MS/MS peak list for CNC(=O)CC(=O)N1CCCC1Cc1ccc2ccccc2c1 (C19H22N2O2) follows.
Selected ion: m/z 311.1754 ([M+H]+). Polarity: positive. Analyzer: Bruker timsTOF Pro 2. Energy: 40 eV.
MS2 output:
+++ (>30%) at m/z 141.071 [C11H9+] 238.123 [C16H16NO+].
++ (5-30%) at m/z 70.065 [C4H8N+] 100.040 [C4H6NO2+] 153.070 [C12H9+] 155.050 165.070 [C13H9+] 166.078 [C13H10+] 167.086 [C13H11+] 180.094 [C14H12+] 193.101 [C15H13+] 195.117 [C15H15+] 220.113 [C16H14N+].
+ (<5%) at m/z 129.068 [C5H9N2O2+] 210.128 [C15H16N+] 212.144 [C15H18N+].
